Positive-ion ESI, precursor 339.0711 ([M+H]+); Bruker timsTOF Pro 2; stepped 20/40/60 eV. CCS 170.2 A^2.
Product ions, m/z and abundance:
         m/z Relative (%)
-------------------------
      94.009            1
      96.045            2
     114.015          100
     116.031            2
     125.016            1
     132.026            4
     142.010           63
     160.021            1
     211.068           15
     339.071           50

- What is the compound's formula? C16H13ClF2N2O2
- Deduced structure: O=C(c1ncc(F)cc1F)N1CCC(Oc2cccc(Cl)c2)C1
